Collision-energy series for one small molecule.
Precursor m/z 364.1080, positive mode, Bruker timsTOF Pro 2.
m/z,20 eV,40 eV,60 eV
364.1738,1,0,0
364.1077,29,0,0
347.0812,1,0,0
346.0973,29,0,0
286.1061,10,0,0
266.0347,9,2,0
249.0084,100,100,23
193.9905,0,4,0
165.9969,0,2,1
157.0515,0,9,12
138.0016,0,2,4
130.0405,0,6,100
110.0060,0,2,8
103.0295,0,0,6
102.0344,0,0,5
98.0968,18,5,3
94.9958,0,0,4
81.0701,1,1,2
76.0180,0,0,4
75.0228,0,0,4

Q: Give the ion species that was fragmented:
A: [M+H]+
Q: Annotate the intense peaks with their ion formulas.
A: 346.0973 C15H16N5O3S+; 249.0084 C9H5N4O3S+; 157.0515 C8H5N4+; 98.0968 C6H12N+
Q: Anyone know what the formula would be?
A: C15H17N5O4S
Q: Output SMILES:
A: O=C(NC1CCCCC1O)c1ccc2c(c1)S(=O)(=O)Nc1ncnn1-2
